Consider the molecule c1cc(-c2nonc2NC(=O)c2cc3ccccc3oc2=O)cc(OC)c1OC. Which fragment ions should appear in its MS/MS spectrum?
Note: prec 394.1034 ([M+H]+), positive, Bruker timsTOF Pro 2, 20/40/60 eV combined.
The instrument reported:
[89.0391:48] C7H5+
[101.0392:94] C8H5+
[145.0291:53] C9H5O2+
[165.0553:32]
[173.0245:1000] C10H5O3+
[364.1066:106]
[394.1044:27] C20H16N3O6+
CCS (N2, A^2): 191.6
